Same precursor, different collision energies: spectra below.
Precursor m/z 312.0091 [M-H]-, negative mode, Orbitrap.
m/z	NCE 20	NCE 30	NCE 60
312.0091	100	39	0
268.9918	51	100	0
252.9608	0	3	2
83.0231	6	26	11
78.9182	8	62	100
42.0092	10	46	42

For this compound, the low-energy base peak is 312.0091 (C10H11BrN5O2-) and the high-energy base peak is 78.9182 (Br-).
fragments	83.0231 CHN5-; 78.9182 Br-
formula	C10H12BrN5O2
smiles	COc1cc(CNc2nn[nH]n2)cc(Br)c1OC
